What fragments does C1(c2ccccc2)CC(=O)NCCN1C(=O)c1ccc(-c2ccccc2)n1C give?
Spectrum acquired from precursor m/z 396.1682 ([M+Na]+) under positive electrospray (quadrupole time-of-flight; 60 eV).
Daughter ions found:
strong (>30%): 119.024 281.051
medium (5-30%): 198.054 144.057 281.057 76.020 137.037 155.061
Collision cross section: 202.1
